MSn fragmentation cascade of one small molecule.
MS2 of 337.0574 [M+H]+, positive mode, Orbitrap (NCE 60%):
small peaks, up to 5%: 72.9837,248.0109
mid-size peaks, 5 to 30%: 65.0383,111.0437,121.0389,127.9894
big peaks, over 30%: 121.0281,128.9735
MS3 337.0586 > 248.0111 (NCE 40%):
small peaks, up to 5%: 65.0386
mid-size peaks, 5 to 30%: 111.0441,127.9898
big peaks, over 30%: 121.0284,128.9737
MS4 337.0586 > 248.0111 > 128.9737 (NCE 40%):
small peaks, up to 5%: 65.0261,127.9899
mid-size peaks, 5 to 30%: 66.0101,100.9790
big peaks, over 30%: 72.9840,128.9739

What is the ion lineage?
C15H14ClN2O5+ -(C3H7NO2)-> C12H7ClNO3+ -(C7H5NO)-> C5H2ClO2+
1. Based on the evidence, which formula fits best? C15H13ClN2O5
2. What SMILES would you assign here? O=C(O)CCNC(=O)c1ccc(NC(=O)c2ccc(Cl)o2)cc1
